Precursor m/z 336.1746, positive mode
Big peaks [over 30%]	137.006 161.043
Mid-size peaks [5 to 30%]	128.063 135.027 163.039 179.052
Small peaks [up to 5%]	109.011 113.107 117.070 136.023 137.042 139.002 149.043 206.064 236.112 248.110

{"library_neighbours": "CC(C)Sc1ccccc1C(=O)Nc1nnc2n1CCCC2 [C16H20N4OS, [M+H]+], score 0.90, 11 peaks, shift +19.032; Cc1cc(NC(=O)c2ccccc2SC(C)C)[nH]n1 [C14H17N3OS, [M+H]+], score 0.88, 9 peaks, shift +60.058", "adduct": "[M+H]+", "neutral_mass": "335.1667", "formula": "C17H25N3O2S", "precursor_ion": "C17H26N3O2S+", "fragments": "179.052 C10H11OS+, 161.043 C10H9S+, 137.042 C8H9S+, 137.006 C7H5OS+, 135.027 C8H7S+, 109.011 C6H5S+", "groups": "amide; tertiary amine; thioether; benzene ring", "smiles": "CC(C)Sc1ccccc1C(=O)N1CCCN(CC(N)=O)CC1", "name": "2-{4-[2-(propan-2-ylsulfanyl)benzoyl]-1,4-diazepan-1-yl}acetamide", "instrument": "Bruker timsTOF Pro 2", "collision_energy": "40 eV", "ccs": "174.8"}
